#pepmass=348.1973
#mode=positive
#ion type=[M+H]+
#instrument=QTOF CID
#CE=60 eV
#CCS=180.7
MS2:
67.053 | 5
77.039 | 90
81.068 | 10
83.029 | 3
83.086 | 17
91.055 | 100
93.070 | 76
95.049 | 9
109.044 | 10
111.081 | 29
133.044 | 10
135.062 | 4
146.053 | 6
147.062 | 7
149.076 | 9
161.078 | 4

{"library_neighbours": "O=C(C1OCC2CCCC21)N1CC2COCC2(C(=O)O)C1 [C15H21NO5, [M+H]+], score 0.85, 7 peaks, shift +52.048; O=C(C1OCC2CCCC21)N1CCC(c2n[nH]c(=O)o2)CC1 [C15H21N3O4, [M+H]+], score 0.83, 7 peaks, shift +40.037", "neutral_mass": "347.1897", "formula": "C20H26FNO3", "fragments": "111.081 C7H11O+; 93.070 C7H9+; 91.055 C7H7+; 83.086 C6H11+; 77.039 C6H5+", "diagnostic_ions": "109.044 = fluorobenzyl; 77.039 = phenyl", "name": "N-{[4-(3-fluorophenyl)oxan-4-yl]methyl}-2-methyl-7-oxabicyclo[2.2.1]heptane-2-carboxamide", "smiles": "CC1(C(=O)NCC2(c3cccc(F)c3)CCOCC2)CC2CCC1O2"}
